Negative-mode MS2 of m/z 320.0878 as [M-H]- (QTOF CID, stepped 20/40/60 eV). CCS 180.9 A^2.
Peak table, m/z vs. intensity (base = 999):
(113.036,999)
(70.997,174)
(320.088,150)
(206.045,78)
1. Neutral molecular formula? C15H16FN3O2S
2. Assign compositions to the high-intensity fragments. 206.045 C11H9FNS-, 113.036 C4H5N2O2-
3. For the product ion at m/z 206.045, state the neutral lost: C4H6N2O2
4. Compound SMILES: O=C(NC(C)C(N)=O)c1sc(Cc2ccc(F)cc2)nc1C
